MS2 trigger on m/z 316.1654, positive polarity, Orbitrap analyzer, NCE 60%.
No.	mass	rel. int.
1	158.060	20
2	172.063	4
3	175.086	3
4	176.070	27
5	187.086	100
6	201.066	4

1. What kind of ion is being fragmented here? [M+H]+
2. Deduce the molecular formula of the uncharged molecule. C17H21N3O3
3. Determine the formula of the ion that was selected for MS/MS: C17H22N3O3+
4. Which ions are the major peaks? 187.086 C11H11N2O+, 172.063 C10H8N2O+, 158.060 C10H8NO+
5. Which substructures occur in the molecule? amide, methoxy, benzene ring, pyridine
6. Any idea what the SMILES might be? COc1ccc2ccc(NCC3(C(N)=O)CCOCC3)nc2c1
